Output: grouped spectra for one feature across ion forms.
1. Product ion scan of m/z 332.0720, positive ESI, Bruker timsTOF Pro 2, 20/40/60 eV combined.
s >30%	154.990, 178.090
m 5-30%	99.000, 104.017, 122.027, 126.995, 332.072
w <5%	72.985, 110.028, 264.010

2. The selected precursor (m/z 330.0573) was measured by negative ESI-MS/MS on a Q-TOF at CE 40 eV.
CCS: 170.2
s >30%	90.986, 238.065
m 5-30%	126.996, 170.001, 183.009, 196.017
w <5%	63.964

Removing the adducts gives 331.0647 from 332.0720 as [M+H]+; 331.0646 from 330.0573 as [M-H]-.
formula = C14H18ClNO4S
fragments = from the [M-H]- precursor, 238.065 C12H13ClNO2-; 196.017 C9H7ClNO2-; 170.001 C7H5ClNO2-; 126.996 C6H4ClO-; 90.986 C2H3O2S-
smiles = CC1(C)CCN(C(=O)c2cc(Cl)ccc2O)CCS1(=O)=O
